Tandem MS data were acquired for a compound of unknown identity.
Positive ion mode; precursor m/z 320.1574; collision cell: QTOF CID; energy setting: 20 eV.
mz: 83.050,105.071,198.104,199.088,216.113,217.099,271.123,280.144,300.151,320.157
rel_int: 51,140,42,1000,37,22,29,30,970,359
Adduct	[M+H]+
Neutral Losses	FH (hydrogen fluoride) to 300.151
Formula	C17H19F2N3O
Smiles	O=C(NCC1(C(F)F)CC1)c1ccn(CCc2ccccc2)n1
